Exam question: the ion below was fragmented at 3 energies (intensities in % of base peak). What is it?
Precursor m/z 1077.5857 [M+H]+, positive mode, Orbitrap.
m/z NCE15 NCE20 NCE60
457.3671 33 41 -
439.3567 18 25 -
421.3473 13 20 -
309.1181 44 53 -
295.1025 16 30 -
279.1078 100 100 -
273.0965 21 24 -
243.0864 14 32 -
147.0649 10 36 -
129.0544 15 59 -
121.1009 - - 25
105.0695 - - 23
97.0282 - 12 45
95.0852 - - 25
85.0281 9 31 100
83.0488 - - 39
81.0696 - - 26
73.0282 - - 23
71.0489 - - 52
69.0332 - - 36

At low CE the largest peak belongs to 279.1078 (C11H19O8+); by high CE, 85.0281 (C4H5O2+) is largest.
fragments	457.3671 C30H49O3+, 439.3567 C30H47O2+, 421.3473 C30H45O+, 309.1181 C12H21O9+, 295.1025 C11H19O9+, 279.1078 C11H19O8+, 273.0965 C12H17O7+, 243.0864 C11H15O6+
formula	C53H88O22
np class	Terpenoids / Triterpenoids
name	ardisicrenoside A
smiles	CC1OC(OC2C(OC3COC(OC4CCC5(C)C(CCC6(C)C5CCC57OCC8(CCC(C)(CO)CC85)C(O)CC67C)C4(C)C)C(OC4OC(CO)C(O)C(O)C4O)C3O)OC(CO)C(O)C2O)C(O)C(O)C1O
